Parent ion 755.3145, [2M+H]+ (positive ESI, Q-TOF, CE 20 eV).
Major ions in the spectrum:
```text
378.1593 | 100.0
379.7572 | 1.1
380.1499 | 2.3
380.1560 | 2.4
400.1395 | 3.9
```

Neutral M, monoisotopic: 377.1522. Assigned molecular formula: C17H23N5O3S.
